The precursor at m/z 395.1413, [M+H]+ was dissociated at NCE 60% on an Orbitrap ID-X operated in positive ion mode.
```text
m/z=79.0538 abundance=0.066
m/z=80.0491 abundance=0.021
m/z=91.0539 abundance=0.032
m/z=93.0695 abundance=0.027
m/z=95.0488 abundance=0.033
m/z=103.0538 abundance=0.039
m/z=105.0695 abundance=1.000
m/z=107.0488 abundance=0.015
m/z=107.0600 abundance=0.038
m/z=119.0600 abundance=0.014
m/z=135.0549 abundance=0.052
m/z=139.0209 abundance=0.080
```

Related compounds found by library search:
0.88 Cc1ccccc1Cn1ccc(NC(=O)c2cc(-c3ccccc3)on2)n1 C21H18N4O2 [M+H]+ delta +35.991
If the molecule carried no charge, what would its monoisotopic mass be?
394.1351
Formula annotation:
C22H22N2O3S
What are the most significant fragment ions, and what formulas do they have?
139.0209 C7H7OS+, 105.0695 C8H9+, 79.0538 C6H7+
Any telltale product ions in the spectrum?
91.0539 = benzyl/tropylium
Which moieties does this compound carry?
sulfonamide; benzene ring
Structure, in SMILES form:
Cc1ccc(COc2cccc(C=NNS(=O)(=O)c3ccc(C)cc3)c2)cc1
